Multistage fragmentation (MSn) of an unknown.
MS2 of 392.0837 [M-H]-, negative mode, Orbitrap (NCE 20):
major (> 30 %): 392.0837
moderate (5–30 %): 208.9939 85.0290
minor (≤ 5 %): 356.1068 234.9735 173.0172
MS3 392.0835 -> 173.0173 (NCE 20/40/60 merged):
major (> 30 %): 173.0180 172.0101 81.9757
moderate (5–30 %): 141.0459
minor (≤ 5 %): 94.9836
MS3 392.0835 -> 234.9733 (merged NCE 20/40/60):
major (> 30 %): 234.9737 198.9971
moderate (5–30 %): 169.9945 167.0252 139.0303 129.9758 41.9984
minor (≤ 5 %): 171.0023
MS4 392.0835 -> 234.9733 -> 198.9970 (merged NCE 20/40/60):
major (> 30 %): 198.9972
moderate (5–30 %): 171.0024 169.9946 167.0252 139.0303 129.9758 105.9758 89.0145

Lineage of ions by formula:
C18H19ClN3O3S- -(C9H14ClNO3)-> C9H5N2S-
C18H19ClN3O3S- -(C8H15NO2)-> C10H4ClN2OS- -(ClH)-> C10H3N2OS-
Q: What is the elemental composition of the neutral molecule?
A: C18H20ClN3O3S
Q: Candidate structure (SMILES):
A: CC1CN(C(=O)Nc2cccnc2-c2ccc(Cl)s2)CC2(CCOC2)O1
